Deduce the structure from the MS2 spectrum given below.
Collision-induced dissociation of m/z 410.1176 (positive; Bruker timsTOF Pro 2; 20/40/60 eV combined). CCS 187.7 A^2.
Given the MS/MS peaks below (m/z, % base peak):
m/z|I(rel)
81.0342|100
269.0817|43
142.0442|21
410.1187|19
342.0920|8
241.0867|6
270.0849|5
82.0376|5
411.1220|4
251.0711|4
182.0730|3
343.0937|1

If [M+H]+ is correct, the neutral compound is 410.1176 - 1.0073 = 409.1103 Da.
Filtering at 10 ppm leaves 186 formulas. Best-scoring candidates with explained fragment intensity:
C14H19N9O2S2 0.0 ppm, 96%
C21H16F5NO2 +0.5 ppm, 96%
C19H13F2N7O2 +1.1 ppm, 96%
C21H19N3O4S +1.7 ppm, 96%
Candidates C21H19N3O4S and C14H19N9O2S2 share identical fragment coverage; final call C21H19N3O4S (+1.7 ppm, RDBE 14).
Working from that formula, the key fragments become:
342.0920 C17H16N3O3S+, loss of C4H4O
142.0442 C5H8N3S+, loss of C16H12O4
81.0342 C5H5O+, loss of C16H15N3O3S
Conclusion: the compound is Cc1c(O)ccc2c(CSc3nnc(C4CC4)n3Cc3ccco3)cc(=O)oc12, formula C21H19N3O4S.
